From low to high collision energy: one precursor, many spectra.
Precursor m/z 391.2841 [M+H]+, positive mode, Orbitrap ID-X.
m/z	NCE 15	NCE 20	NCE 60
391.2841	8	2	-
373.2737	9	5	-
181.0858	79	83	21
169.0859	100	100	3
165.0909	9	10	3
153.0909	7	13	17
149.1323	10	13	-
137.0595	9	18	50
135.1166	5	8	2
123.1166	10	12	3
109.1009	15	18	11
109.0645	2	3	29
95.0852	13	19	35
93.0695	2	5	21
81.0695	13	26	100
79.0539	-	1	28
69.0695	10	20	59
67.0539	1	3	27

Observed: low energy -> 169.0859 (C9H13O3+) base peak; high energy -> 81.0695 (C6H9+) base peak.
Give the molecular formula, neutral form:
C24H38O4
NP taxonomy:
Terpenoids / Meroterpenoids
Compound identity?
antroquinonol
Write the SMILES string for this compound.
COC1=C(OC)C(O)C(CC=C(C)CCC=C(C)CCC=C(C)C)C(C)C1=O
Primary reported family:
Polyporaceae
